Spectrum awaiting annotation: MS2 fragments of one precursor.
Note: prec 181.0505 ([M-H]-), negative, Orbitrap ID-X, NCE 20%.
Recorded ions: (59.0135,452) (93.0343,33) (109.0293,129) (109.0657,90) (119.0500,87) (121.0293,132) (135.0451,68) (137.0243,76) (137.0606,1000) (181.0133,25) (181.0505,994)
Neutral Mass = 182.0579
Precursor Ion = C9H9O4-
Fragments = 137.0606 C8H9O2-, 121.0293 C7H5O2-, 59.0135 C2H3O2-
Neutral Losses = CO2 (carbon dioxide) to 137.0606, C2H4O2 (acetic acid) to 121.0293
Diagnostic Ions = 59.0135 = acetate or sugar cross-ring ion
Formula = C9H10O4
Rdbe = 5
Class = Phenylpropanoic acids
Groups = carboxylic acid, phenol, benzene ring
Smiles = c1(CCC(=O)O)ccc(O)c(O)c1
Name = Dihydrocaffeic acid
